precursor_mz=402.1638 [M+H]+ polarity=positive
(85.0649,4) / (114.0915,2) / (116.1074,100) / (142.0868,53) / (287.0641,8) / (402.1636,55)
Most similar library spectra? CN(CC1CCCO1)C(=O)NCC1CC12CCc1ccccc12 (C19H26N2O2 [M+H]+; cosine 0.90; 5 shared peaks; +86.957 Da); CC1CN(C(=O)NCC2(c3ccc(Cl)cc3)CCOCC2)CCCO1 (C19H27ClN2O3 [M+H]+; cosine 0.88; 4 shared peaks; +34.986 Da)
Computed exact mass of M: 401.1562
Top-ranked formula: C18H22F3N3O4
Major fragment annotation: 287.0641 C12H10F3N2O3+; 142.0868 C7H12NO2+; 116.1074 C6H14NO+; 85.0649 C5H9O+
Anyone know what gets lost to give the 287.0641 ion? C6H13NO
What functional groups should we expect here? lactam; urea; benzene ring; trifluoromethyl
Structure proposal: CN(C(=O)NC1CCN(c2cccc(OC(F)(F)F)c2)C1=O)C1CCCOC1
Which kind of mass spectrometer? Bruker timsTOF Pro 2
Which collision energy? 20 eV
Collision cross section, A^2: 192.4
